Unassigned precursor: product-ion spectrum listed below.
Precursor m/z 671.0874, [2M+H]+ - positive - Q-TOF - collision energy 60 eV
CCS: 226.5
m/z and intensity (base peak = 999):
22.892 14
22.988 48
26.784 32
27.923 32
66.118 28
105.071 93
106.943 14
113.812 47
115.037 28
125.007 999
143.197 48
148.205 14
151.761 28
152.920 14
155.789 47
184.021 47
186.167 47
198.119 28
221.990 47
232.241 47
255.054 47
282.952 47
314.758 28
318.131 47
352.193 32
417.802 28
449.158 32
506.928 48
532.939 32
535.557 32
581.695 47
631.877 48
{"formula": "C14H13N3O3S2", "smiles": "Cc1cscc1-c1nc(-c2cccc(NS(C)(=O)=O)c2)no1", "name": "N-{3-[5-(4-methylthiophen-3-yl)-1,2,4-oxadiazol-3-yl]phenyl}methanesulfonamide"}
